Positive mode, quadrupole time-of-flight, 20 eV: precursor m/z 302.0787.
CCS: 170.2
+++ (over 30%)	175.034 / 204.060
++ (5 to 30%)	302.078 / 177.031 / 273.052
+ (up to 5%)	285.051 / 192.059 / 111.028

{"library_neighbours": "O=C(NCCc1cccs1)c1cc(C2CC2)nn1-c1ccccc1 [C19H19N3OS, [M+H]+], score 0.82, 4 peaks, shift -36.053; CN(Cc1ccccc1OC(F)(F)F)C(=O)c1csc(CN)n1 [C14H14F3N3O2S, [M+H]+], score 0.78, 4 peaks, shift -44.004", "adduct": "[M+H]+", "candidate_formulas": "C12H16FN3OS2 (-1.5 ppm), C8H17Cl2N5O3 (+1.9 ppm), C15H15N3S2 (+2.3 ppm), C20H9F2N (+3.7 ppm); 49 CHNOPSFCl formulas within 10 ppm", "formula": "C15H15N3S2", "precursor_ion": "C15H16N3S2+", "fragments": "285.051 C15H13N2S2+; 204.060 C10H10N3S+; 192.059 C9H10N3S+; 175.034 C9H7N2S+", "rdbe": "10", "smiles": "c1ccc(-c2nc(CNCCc3cccs3)cs2)nc1"}
